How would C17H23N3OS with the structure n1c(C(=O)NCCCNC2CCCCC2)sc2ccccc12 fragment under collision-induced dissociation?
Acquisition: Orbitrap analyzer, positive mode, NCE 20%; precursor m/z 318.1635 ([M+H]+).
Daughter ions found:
abundant: m/z 318.1631 [C17H24N3OS+], 219.0585 [C11H11N2OS+]
low abundance: m/z 183.1490 [C10H19N2O+], 136.0214 [C7H6NS+]
